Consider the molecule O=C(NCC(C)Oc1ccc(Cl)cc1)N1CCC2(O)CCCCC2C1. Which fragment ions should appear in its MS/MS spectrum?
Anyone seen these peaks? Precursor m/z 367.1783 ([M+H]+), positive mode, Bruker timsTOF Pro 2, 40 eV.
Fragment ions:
m/e | 77.039 | 79.055 | 93.071 | 107.086 | 109.102 | 113.072 | 119.086 | 121.102 | 122.097 | 136.076 | 136.113 | 138.128 | 146.097 | 164.108 | 182.118 | 221.166
INTENSITY | 77 | 214 | 337 | 155 | 219 | 143 | 361 | 308 | 999 | 165 | 179 | 684 | 70 | 672 | 95 | 153
ion | C6H5+ | C6H7+ | C7H9+ | C8H11+ | C8H13+ | C5H9N2O+ | C9H11+ | C9H13+ | C8H12N+ | C8H10NO+ | C9H14N+ | C9H16N+ | C10H12N+ | C10H14NO+ | C10H16NO2+ | C13H21N2O+
CCS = 192.8
